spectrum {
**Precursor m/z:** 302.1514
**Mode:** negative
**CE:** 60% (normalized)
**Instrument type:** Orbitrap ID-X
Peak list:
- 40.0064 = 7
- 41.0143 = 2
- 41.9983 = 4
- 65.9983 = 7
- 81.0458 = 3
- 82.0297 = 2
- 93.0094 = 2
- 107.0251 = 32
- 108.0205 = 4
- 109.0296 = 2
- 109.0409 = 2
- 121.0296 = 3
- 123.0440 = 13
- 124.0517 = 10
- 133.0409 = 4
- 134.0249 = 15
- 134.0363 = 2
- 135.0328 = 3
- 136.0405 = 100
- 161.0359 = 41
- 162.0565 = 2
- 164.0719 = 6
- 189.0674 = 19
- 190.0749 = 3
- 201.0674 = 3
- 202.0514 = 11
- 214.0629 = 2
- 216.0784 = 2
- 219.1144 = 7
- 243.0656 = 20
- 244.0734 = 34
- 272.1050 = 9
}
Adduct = [M-H]-
Precursor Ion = C16H20N3O3-
Fragments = 272.1050 C14H14N3O3-; 244.0734 C12H10N3O3-; 243.0656 C12H9N3O3-; 164.0719 C9H10NO2-; 124.0517 C5H6N3O-; 123.0440 C5H5N3O-; 108.0205 C4H2N3O-; 107.0251 C5H3N2O-
Formula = C16H21N3O3
Rdbe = 8
Smiles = CCOc1ccc(CNc2nc(=O)cc(C)[nH]2)cc1OCC
